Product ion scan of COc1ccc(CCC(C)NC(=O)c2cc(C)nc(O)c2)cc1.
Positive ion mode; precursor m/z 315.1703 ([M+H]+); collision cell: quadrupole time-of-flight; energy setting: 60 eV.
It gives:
mz,intensity,formula
77.040,19,C6H5+
78.047,14,C6H6+
80.050,13,C5H6N+
84.045,6,C4H6NO+
91.055,21,C7H7+
92.051,13,C6H6N+
107.061,13,C6H7N2+
108.045,12,C6H6NO+
109.053,8,C6H7NO+
121.065,100,C8H9O+
135.056,24,C7H7N2O+
153.067,6,C7H9N2O2+
